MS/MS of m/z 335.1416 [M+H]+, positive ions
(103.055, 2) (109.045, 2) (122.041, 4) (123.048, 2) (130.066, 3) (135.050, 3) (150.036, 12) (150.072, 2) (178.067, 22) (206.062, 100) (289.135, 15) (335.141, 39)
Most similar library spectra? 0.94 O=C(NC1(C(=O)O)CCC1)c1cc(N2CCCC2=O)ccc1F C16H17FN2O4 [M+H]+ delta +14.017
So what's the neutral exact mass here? 334.1329
Chemical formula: C17H19FN2O4
Groups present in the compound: carboxylic acid; amide; lactam; benzene ring; pyrrolidine; aryl fluoride
Any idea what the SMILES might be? CC1(C(=O)O)CCN(C(=O)c2cc(N3CCCC3=O)ccc2F)C1
Name: 1-[2-fluoro-5-(2-oxopyrrolidin-1-yl)benzoyl]-3-methylpyrrolidine-3-carboxylic acid
Which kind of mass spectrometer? Bruker timsTOF Pro 2
Which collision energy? 20/40/60 eV combined
